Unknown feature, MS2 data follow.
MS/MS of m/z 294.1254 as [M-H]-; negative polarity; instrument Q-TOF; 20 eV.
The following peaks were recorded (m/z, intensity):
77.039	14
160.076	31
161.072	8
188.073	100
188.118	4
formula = C17H17N3O2
smiles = O=C(NCc1ccncc1)C1CCN1C(=O)c1ccccc1
name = 1-benzoyl-N-[(pyridin-4-yl)methyl]azetidine-2-carboxamide
